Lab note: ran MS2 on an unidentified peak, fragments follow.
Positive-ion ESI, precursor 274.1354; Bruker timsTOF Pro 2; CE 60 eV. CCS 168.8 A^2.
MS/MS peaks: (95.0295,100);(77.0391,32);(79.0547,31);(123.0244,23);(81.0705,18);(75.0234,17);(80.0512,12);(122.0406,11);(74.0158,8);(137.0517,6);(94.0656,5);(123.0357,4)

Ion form [M+H]+; neutral M computed as 274.1354 - 1.0073 = 273.1281.
Of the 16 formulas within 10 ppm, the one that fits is C15H16FN3O (+1.4 ppm, RDBE 9).
Fragment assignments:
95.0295 C6H4F+, loss of C9H13N3O
81.0705 C6H9+, loss of C9H8FN3O
79.0547 C6H7+, loss of C9H10FN3O
77.0391 C6H5+, loss of C9H12FN3O; phenyl
75.0234 C6H3+, loss of C9H14FN3O
The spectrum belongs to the C15H16FN3O compound C12(CCNCC1)CC2c1nnc(-c2cccc(F)c2)o1.
